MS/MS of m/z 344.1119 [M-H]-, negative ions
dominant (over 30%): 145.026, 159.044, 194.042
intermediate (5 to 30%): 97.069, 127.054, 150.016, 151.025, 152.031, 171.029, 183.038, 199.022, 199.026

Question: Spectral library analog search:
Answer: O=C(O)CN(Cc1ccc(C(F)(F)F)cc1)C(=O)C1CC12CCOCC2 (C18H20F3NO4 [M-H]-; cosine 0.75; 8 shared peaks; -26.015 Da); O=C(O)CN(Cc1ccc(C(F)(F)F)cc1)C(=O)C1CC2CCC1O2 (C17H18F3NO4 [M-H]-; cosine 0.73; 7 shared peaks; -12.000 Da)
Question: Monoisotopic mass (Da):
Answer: 345.1188
Question: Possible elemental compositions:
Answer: C16H18F3NO4 (+1.1 ppm), C10H20FN3O9 (+2.4 ppm), C10H23N3O8S (-4.1 ppm), C14H20FN3O4S (+9.6 ppm); 67 CHNOPSFCl formulas within 10 ppm
Question: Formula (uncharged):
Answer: C16H18F3NO4
Question: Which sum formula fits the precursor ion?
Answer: C16H17F3NO4-
Question: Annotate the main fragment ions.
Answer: 199.026 C9H4F3NO-; 159.044 C8H6F3-; 145.026 C7H4F3-
Question: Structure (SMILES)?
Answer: O=C(O)CN(Cc1ccc(C(F)(F)F)cc1)C(=O)C1CCCOC1
Question: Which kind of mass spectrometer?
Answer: Bruker timsTOF Pro 2
Question: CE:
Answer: 60 eV
Question: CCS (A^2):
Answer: 181.9
